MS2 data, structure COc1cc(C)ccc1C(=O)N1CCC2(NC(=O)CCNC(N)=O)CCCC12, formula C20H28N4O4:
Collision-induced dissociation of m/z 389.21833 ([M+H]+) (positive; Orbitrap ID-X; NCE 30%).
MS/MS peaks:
mz,intensity,formula
149.05934,100,C9H9O2+
166.08590,5,C9H12NO2+
329.18592,5,C19H25N2O3+
317.18624,5,C18H25N2O3+
372.19162,5,C20H26N3O4+
258.14857,3,C16H20NO2+
346.21200,2,C19H28N3O3+
